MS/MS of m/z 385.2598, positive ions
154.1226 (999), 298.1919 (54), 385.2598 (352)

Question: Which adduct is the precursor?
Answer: [M+H]+
Question: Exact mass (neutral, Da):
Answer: 384.2525
Question: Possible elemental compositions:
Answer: C22H32N4O2 (0.0 ppm), C12H30F2N10O2 (+1.0 ppm), C19H36ClF3N2 (+1.6 ppm); 20 CHNOPSFCl formulas within 5 ppm
Question: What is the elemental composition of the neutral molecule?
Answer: C22H32N4O2
Question: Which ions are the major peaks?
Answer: 298.1919 C18H24N3O+; 154.1226 C9H16NO+
Question: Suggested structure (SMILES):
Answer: Cn1nccc1C1=CC2CCC(C1)N2C(=O)CC1(N2CCOCC2)CCCC1
Question: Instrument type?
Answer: Orbitrap ID-X
Question: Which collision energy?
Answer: NCE 20%
